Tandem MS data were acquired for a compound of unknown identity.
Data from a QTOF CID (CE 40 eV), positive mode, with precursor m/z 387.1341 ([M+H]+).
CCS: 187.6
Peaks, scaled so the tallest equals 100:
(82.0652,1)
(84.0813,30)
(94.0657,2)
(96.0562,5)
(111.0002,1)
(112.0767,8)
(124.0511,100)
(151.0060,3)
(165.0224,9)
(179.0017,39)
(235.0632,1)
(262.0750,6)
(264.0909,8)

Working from [M+H]+: M = 387.1341 - 1.0073 = 386.1268 Da.
Elemental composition C18H19ClN6O2 (+2.6 ppm, RDBE 12), picked from 141 formulas within 10 ppm.
Main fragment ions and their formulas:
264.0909 C13H15ClN3O+, loss of C5H5N3O
262.0750 C13H13ClN3O+, loss of C5H7N3O
179.0017 C8H4ClN2O+, loss of C10H16N4O
165.0224 C8H6ClN2+, loss of C10H14N4O2
124.0511 C5H6N3O+, loss of C13H14ClN3O
112.0767 C6H10NO+, loss of C12H10ClN5O
84.0813 C5H10N+, loss of C13H10ClN5O2; tetrahydropyridinium (piperidine type)
Here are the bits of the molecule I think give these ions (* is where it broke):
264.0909 *N1CCCC(c2nc(-c3ccc(Cl)cc3)no2)C1
262.0750 *N1CCCC(c2nc(-c3ccc(Cl)cc3)no2)C1
179.0017 *c1nc(-c2ccc(Cl)cc2)no1
124.0511 *C(=O)Nc1ccn(C)n1
Answer: C18H19ClN6O2, Cn1ccc(NC(=O)N2CCCC(c3nc(-c4ccc(Cl)cc4)no3)C2)n1
